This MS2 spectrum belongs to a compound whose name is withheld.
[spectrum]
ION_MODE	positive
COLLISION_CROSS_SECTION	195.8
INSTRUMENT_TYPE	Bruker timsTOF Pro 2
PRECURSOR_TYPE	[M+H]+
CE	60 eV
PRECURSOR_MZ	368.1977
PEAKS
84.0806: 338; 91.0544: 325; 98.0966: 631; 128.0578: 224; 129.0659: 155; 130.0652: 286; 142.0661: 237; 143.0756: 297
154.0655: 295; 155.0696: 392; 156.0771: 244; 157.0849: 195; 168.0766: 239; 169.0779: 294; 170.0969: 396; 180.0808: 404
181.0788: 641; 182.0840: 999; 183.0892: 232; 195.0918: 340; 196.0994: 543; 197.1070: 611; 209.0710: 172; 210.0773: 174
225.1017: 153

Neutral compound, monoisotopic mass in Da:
367.1896
Assign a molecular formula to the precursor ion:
C21H26N3O3+
Annotate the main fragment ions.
197.1070 C13H13N2+, 182.0840 C12H10N2+, 98.0966 C6H12N+
What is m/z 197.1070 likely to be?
C13H13N2+
Which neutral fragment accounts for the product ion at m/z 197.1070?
C8H13NO3
Class-specific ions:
84.0806 = tetrahydropyridinium (piperidine type)
What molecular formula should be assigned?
C21H25N3O3
How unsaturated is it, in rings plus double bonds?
11
Substructures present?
ester, amide, benzene ring, piperidine, pyrazole
Which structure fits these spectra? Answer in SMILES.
Cc1ccccc1-n1ncc(C(=O)OCC(=O)N2CCCCC2)c1C1CC1
Compound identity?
2-oxo-2-(piperidin-1-yl)ethyl 5-cyclopropyl-1-(2-methylphenyl)-1H-pyrazole-4-carboxylate
